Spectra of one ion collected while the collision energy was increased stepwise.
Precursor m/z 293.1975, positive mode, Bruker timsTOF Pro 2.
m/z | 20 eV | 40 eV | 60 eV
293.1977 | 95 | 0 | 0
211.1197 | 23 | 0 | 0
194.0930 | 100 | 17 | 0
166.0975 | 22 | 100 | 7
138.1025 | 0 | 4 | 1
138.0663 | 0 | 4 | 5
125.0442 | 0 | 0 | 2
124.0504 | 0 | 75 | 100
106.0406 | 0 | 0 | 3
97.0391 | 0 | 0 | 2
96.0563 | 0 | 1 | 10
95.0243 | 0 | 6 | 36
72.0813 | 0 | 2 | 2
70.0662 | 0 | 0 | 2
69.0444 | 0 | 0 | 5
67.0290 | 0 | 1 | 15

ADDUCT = [M+H]+
FRAGMENTS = 211.1197 C9H15N4O2+; 194.0930 C9H12N3O2+; 166.0975 C8H12N3O+; 95.0243 C4H3N2O+; 67.0290 C3H3N2+
FORMULA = C15H24N4O2
SMILES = CCCN(CC(N)=O)c1cncc(OCC2CCCC2)n1
